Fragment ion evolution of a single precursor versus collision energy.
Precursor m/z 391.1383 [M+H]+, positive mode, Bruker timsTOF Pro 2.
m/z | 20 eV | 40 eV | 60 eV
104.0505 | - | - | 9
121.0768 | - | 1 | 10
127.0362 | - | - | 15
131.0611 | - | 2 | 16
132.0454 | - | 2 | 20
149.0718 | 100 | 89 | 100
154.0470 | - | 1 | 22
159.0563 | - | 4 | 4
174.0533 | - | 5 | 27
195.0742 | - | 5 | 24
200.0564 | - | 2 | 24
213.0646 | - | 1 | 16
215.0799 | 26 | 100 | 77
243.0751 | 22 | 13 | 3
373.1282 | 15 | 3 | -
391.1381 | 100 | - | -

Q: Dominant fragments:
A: 373.1282 C19H16F3N4O+; 243.0751 C11H10F3N2O+; 215.0799 C10H10F3N2+; 213.0646 C10H8F3N2+; 200.0564 C9H7F3N2+; 174.0533 C8H7F3N+
Q: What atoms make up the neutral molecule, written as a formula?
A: C19H17F3N4O2
Q: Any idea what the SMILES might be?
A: c1ccc(NC(=O)C2CCc3nc(C)nc(C(F)(F)F)c3C2)c2c1CNC2=O
